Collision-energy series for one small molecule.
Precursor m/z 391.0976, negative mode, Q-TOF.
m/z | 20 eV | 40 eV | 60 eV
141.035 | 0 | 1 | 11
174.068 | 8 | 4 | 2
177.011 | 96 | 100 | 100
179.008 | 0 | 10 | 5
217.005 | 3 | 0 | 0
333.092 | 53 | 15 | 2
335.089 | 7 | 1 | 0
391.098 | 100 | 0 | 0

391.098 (C21H16ClN4O2-) is most intense at low collision energy but is overtaken by 177.011 (C10H6ClO-) at high collision energy.
adduct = [M-H]-
fragments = 333.092 C19H14ClN4-; 177.011 C10H6ClO-; 141.035 C10H5O-
formula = C21H17ClN4O2
smiles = Cn1cnnc1-c1cccc(NC(=O)COc2ccc(Cl)c3ccccc23)c1
